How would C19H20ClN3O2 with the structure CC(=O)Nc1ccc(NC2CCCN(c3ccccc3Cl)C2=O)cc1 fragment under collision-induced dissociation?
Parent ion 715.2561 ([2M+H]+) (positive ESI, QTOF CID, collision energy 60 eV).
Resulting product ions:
large [>30%] at m/z 180.058 [C10H11ClN+]	203.118 [C12H15N2O+].
medium [5-30%] at m/z 108.069 [C6H8N2+]	150.079	231.113 [C13H15N2O2+]	340.122 [C19H19ClN3O+].
small [<5%] at m/z 144.082 [C10H10N+].
